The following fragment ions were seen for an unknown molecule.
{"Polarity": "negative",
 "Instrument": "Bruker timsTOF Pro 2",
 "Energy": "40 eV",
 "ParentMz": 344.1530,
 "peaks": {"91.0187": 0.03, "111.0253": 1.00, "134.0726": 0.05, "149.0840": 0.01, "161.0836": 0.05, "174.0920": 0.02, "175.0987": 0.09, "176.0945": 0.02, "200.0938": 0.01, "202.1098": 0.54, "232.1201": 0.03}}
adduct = [M-H]-
neutral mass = 345.1601
precursor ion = C17H19FN5O2-
fragments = 202.1098 C10H12N5-; 175.0987 C9H11N4-; 161.0836 C8H9N4-; 111.0253 C6H4FO-; 91.0187 C6H3O-
formula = C17H20FN5O2
rdbe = 10
groups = alcohol; aniline nitrogen; benzene ring; pyrimidine; aryl fluoride
smiles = CC(C)c1cc(NCC(O)COc2cccc(F)c2)n2ncnc2n1
